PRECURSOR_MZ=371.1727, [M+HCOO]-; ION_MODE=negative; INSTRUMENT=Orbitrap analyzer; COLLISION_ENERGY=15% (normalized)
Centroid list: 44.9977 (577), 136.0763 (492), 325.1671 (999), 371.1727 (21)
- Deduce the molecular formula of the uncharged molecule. C18H22N4O2
- Annotated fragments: 325.1671 C18H21N4O2-, 136.0763 C8H10NO-
- Which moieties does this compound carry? urea, benzene ring, pyridine, pyrrolidine
- Resolved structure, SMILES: c1cccc(N2CCC(NC(=O)Nc3cccc(OCC)c3)C2)n1
